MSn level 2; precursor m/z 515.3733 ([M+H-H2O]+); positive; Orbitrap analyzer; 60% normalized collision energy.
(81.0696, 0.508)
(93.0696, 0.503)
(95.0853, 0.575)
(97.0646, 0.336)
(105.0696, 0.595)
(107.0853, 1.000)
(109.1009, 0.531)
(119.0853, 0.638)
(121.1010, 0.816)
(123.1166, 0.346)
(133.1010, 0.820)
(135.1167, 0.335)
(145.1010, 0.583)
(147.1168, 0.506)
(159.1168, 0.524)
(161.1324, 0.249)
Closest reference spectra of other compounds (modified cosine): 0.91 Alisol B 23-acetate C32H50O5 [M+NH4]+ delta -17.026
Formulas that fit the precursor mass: C32H52O6 (+0.4 ppm), C25H52N6O4S (-0.9 ppm), C31H47F3N4 (+2.5 ppm); 38 CHNOPSFCl formulas within 5 ppm
Proposed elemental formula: C32H52O6
Rings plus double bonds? 7
Predicted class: Lipids and lipid-like molecules > Prenol lipids > Triterpenoids
Functional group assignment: ester, ketone, alcohol, steroid-type tetracycle
Give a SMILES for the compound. CC(=O)OC(C(O)CC(C)C1=C2CC(O)C3C4(C)CCC(=O)C(C)(C)C4CCC3(C)C2(C)CC1)C(C)(C)O
So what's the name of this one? alisol A 24-acetate
Reported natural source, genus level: Alisma
